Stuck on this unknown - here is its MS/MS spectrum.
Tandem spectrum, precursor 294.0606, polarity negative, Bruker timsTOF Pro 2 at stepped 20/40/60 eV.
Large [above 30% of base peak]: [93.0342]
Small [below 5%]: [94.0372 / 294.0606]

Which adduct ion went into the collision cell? [M-H]-. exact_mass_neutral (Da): 295.0678. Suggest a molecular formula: C14H14FNO3S. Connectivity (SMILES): c1(S(=O)(=O)NCCOc2ccccc2)cccc(F)c1.
